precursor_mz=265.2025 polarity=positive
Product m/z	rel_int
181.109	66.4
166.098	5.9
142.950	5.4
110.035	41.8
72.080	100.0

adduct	[M+H]+
candidate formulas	C14H24N4O (+0.8 ppm), C11H25FN4O2 (-3.5 ppm)
formula	C14H24N4O
fragments	181.109 C8H13N4O+; 110.035 C4H4N3O+; 72.080 C4H10N+
smiles	CC(C)CC(C)n1nccc1NC(=O)N1CC(C)C1
instrument	Orbitrap ID-X
collision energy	NCE 30
